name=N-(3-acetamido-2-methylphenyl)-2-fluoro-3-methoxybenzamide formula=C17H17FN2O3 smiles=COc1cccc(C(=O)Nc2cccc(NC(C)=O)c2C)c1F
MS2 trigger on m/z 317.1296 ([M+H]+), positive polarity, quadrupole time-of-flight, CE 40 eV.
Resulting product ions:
TALL	153.0352 [C8H6FO2+]
MEDIUM	77.0389 [C6H5+] / 95.0284 [C6H4F+] / 124.0757 [C7H10NO+] / 125.0404 [C7H6FO+]
SHORT	107.0493 [C7H7O+] / 110.0161 [C6H3FO+] / 132.0457 / 152.0530 / 257.1080 [C15H14FN2O+] / 258.0964 / 275.1173 [C15H16FN2O2+]
